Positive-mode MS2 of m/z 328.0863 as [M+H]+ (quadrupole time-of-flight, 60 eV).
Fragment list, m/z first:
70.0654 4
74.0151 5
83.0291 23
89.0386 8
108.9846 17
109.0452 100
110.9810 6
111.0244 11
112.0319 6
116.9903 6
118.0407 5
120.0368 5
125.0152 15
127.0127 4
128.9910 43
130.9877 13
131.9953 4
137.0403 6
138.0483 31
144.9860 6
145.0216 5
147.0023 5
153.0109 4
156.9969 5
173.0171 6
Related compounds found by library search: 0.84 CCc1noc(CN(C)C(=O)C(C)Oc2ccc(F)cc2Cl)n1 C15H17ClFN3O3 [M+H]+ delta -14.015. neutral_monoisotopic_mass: 327.0786. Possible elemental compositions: C14H15ClFN3O3 (+1.3 ppm), C14H15ClF5N (-7.0 ppm), C10H19FN3O4PS (-8.5 ppm); 68 CHNOPSFCl formulas within 10 ppm. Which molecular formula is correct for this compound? C14H15ClFN3O3. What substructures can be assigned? amide, benzene ring, aryl fluoride, aryl chloride. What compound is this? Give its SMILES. Cc1noc(C(C)NC(=O)C(C)Oc2ccc(F)cc2Cl)n1.
